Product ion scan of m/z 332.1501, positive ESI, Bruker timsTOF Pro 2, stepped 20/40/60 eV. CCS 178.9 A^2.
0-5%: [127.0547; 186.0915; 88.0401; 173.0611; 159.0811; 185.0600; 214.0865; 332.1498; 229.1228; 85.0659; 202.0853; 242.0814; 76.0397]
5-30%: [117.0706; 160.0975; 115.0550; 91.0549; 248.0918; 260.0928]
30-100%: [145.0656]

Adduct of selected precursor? [M+H]+
What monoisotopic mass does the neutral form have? 331.1420
Base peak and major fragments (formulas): 260.0928 C14H14NO4+, 248.0918 C13H14NO4+, 160.0975 C7H14NO3+, 145.0656 C10H9O+, 127.0547 C10H7+, 117.0706 C9H9+, 115.0550 C9H7+, 91.0549 C7H7+
What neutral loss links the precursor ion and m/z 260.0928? C4H8O
Formula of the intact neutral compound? C18H21NO5
Groups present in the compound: carboxylic acid, amide, benzene ring, furan
Report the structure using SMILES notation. CC(C(=O)N(CC(=O)O)C1CCOCC1)c1cc2ccccc2o1
